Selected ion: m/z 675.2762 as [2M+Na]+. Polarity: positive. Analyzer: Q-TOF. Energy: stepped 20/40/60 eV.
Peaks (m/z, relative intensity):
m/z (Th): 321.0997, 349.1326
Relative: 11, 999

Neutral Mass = 326.1431
Formula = C19H19FN2O2
Precursor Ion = C38H38F2N4NaO4+
Fragments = 349.1326 C19H19FN2NaO2+
